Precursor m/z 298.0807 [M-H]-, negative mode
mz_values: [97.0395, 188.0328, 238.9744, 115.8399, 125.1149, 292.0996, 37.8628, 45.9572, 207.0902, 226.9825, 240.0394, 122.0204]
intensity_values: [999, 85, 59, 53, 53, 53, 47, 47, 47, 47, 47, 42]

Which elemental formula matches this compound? C13H12F3N3O2. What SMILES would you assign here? Cc1noc(CCNC(=O)c2ccc(C(F)F)c(F)c2)n1. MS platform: Bruker timsTOF Pro 2. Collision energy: 40 eV. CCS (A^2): 179.8.
